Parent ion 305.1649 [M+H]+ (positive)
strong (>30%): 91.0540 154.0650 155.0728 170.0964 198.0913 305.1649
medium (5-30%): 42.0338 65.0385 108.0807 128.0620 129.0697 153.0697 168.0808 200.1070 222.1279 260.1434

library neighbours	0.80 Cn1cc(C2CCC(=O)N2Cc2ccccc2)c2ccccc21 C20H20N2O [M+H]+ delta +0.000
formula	C20H20N2O
diagnostic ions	91.0540 = benzyl/tropylium
smiles	Cc1[nH]c2ccccc2c1C1CCC(=O)N1Cc1ccccc1
name	1-benzyl-5-(2-methyl-1H-indol-3-yl)-2-pyrrolidinone
instrument	Orbitrap ID-X, MSn scans merged into one pseudo-MS2
collision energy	NCE 20/30/40/60 merged
